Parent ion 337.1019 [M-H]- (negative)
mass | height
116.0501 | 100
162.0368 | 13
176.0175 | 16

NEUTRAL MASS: 338.1089
CANDIDATE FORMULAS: C13H23ClF4OS (-0.7 ppm), C19H18N2O2S (+0.8 ppm), C14H24FO4PS (-7.4 ppm); 81 CHNOPSFCl formulas within 10 ppm
FORMULA: C19H18N2O2S
SMILES: CC(NC(=O)Cn1cc(-c2ccccc2)sc1=O)c1ccccc1
NAME: 2-(2-oxo-5-phenyl-2,3-dihydro-1,3-thiazol-3-yl)-N-(1-phenylethyl)acetamide
INSTRUMENT: Bruker timsTOF Pro 2
COLLISION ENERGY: 60 eV
CCS: 189.4
